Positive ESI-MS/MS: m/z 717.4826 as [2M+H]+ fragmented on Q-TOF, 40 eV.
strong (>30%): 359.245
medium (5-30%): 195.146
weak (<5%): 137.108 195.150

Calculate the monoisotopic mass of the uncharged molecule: 358.2369
Give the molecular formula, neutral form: C20H30N4O2
Which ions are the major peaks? 359.245 C20H31N4O2+
Proposed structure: Cc1n[nH]c(C)c1CC(C)C(=O)N1C2CCC1CN(C(=O)C1(C)CC1)C2
